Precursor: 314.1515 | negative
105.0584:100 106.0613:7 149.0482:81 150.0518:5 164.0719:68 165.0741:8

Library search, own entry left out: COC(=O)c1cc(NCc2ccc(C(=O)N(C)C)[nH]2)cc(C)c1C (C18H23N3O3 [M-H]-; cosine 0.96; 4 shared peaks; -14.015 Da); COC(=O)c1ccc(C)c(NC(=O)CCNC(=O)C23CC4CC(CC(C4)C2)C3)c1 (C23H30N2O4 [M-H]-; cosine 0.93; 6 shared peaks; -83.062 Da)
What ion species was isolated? [M-H]-
Molecular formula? C17H21N3O3
Key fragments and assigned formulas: 164.0719 C9H10NO2-, 149.0482 C8H7NO2-, 105.0584 C7H7N-
Neutral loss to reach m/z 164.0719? C8H10N2O
Elucidated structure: COC(=O)c1ccc(C)c(NCc2ccc(C(=O)N(C)C)[nH]2)c1
Instrument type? Bruker timsTOF Pro 2
Energy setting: 40 eV
CCS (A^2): 184.7
